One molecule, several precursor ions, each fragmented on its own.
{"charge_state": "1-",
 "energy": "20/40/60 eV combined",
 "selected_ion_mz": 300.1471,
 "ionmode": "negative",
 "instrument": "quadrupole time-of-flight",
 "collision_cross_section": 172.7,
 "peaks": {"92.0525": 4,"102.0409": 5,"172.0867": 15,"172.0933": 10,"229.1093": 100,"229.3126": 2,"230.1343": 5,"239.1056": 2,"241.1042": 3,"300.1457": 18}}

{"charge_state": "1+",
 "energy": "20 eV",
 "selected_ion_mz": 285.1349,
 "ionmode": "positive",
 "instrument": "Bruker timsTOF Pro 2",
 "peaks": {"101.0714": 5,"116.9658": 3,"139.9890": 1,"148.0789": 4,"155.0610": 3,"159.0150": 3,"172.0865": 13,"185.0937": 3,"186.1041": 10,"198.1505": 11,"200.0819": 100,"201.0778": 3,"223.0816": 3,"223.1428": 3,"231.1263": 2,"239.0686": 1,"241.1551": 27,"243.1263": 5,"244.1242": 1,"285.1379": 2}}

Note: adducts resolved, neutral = 301.1544 from 300.1471 as [M-H]-; 301.1542 from 285.1349 as [M+H-NH3]+.
formula: C15H19N5O2
fragments: from the [M+H-NH3]+ precursor, 243.1263 C13H15N4O+, 200.0819 C11H10N3O+, 172.0865 C10H10N3+, 101.0714 C4H9N2O+
smiles: CN(CCC(N)=O)C(=O)c1cccc(Nc2cnn(C)c2)c1
name: 3-(N-methyl-1-{3-[(1-methyl-1H-pyrazol-4-yl)amino]phenyl}formamido)propanamide
